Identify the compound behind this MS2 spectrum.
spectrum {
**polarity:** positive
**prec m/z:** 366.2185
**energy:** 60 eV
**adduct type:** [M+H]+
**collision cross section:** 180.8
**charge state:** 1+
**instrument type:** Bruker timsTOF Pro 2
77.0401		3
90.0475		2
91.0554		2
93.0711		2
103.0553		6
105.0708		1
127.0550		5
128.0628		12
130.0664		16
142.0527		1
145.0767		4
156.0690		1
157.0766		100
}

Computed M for [M+H]+: 366.2185 - 1.0073 = 365.2112
34 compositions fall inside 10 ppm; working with C22H27N3O2 (+2.5 ppm; RDBE 11).
Which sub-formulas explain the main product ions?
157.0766 C10H9N2+, loss of C12H19NO2
145.0767 C9H9N2+, loss of C13H19NO2
130.0664 C9H8N+, loss of C13H20N2O2
Everything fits C1C2CC3CC1(O)CC(CC(=O)NCc1ccc(-n4cccn4)cc1)(C3)C2, a C22H27N3O2 molecule.
